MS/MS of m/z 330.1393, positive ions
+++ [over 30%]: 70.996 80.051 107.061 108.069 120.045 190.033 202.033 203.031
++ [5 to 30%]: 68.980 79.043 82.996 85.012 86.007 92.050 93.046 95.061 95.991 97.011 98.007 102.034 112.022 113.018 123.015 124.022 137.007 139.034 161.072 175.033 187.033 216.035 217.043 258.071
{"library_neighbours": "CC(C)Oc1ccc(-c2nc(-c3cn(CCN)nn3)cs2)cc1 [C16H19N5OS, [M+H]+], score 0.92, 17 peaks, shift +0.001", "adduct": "[M+H]+", "neutral_mass": "329.1310", "formula": "C16H19N5OS", "fragments": "202.033 C11H8NOS+; 190.033 C10H8NOS+; 86.007 C3H4NS+; 68.980 C3HS+", "rdbe": "10", "groups": "primary amine, benzene ring, thiazole", "smiles": "CCCOc1ccccc1-c1nc(-c2cn(CCN)nn2)cs1", "name": "2-{4-[2-(2-propoxyphenyl)-1,3-thiazol-4-yl]-1H-1,2,3-triazol-1-yl}ethan-1-amine", "instrument": "Bruker timsTOF Pro 2", "collision_energy": "60 eV", "ccs": "176.5"}
